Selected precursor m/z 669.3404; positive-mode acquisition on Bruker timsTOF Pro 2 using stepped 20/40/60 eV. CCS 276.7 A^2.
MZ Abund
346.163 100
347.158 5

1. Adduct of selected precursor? [2M+Na]+
2. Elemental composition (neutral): C18H21N5O
3. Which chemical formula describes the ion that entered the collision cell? C36H42N10NaO2+
4. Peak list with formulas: 346.163 C18H21N5NaO+
5. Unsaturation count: 11
